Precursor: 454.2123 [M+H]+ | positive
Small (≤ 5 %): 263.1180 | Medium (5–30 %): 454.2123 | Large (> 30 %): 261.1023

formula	C28H27N3O3
fragments	261.1023 C17H13N2O+
groups	amide; methoxy; benzene ring; pyridine
smiles	COc1cc2c(cc1OC)CN(C(=O)C=Cc1c(-c3ccccc3)n(C)c3ncccc13)CC2
name	SIS3 free base
instrument	Orbitrap ID-X
collision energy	20% (normalized)
